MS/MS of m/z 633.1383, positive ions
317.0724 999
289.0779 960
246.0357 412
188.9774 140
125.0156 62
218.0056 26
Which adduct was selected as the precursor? [2M+H]+
Monoisotopic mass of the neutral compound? 316.0648
Neutral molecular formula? C13H17ClN2O3S
Which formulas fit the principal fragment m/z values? 317.0724 C13H18ClN2O3S+; 246.0357 C10H13ClNO2S+; 188.9774 C7H6ClO2S+
Determine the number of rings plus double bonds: 6
Propose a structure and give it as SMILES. Cc1cccc(Cl)c1S(=O)(=O)N1CCCNC(=O)C1C
Instrument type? Bruker timsTOF Pro 2
CE: stepped 20/40/60 eV
Collision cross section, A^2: 228.7
